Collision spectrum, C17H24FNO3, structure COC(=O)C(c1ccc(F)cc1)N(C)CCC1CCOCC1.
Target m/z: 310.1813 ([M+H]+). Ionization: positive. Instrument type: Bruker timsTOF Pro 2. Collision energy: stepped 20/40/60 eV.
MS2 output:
- above 30% of base peak: 109.0451 [C7H6F+] / 139.0559 [C8H8FO+] / 167.0510 [C9H8FO2+] / 310.1820 [C17H25FNO3+]
- 5-30%: 91.0542 [C7H7+] / 95.0293 [C6H4F+] / 113.0964 [C7H13O+] / 123.0243 [C7H4FO+]
- below 5%: 96.0366 [C6H5F+] / 111.0608 [C7H8F+] / 142.1234 [C8H16NO+]
